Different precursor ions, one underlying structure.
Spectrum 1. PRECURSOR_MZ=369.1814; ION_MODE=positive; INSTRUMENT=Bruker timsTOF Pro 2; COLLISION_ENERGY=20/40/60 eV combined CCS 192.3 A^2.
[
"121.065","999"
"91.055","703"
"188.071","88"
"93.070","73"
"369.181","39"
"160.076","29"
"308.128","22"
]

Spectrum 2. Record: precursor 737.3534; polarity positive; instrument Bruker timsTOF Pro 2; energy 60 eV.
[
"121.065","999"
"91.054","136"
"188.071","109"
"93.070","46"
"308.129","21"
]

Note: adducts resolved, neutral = 368.1741 from 369.1814 as [M+H]+, 368.1731 from 737.3534 as [2M+H]+.
Molecular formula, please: C21H24N2O4. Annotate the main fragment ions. from the [M+H]+ precursor, 188.071 C11H10NO2+; 121.065 C8H9O+; 93.070 C7H9+; 91.055 C7H7+. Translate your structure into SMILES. COc1ccccc1CN(CCO)C(=O)c1ccc2c(c1)NC(=O)C2(C)C.
